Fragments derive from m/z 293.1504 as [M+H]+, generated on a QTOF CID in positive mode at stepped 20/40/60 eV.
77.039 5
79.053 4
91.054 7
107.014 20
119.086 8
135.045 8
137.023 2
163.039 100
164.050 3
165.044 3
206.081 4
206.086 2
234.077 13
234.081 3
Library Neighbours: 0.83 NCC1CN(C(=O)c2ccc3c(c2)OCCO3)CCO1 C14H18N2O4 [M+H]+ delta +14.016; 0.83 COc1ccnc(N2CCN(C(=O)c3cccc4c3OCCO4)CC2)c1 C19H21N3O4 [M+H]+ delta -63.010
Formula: C15H20N2O4
Smiles: CCN(C)C(=O)C(C)NC(=O)c1ccc2c(c1)OCCO2
